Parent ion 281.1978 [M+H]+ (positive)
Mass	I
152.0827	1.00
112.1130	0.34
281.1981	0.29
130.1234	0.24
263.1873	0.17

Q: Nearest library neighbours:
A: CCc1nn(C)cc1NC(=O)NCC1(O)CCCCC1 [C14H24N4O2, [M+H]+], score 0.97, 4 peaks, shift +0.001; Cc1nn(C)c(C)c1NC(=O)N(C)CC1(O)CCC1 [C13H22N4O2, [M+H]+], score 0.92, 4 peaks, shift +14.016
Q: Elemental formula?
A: C14H24N4O2
Q: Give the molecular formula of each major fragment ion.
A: 263.1873 C14H23N4O+; 152.0827 C7H10N3O+; 130.1234 C7H16NO+; 112.1130 C7H14N+
Q: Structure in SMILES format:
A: CCc1nn(C)cc1NC(=O)N1CCCC1C(C)(C)O
Q: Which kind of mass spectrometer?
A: Bruker timsTOF Pro 2
Q: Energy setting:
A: 20 eV
Q: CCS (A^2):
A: 170.2
